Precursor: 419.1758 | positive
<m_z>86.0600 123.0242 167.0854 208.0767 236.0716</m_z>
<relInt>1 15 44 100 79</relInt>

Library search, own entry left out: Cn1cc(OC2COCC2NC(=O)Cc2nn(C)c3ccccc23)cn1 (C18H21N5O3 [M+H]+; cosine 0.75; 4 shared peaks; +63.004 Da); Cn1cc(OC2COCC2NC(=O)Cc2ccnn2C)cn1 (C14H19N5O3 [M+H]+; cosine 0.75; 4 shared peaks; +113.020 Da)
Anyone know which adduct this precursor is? [M+H]+
What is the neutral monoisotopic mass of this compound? 418.1693
Candidate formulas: C17H27FN4O5S (-0.2 ppm), C17H33ClF2N2OS2 (-1.4 ppm), C25H23FN2O3 (-1.8 ppm), C18H34ClF2O2PS (+2.8 ppm); 78 CHNOPSFCl formulas within 5 ppm
Which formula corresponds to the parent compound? C25H23FN2O3
Elucidated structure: c1cc(F)ccc1C(=O)N1CC(O)CC1C(=O)NCc1ccc(-c2ccccc2)cc1
MS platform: Orbitrap ID-X
Energy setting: 20% (normalized)
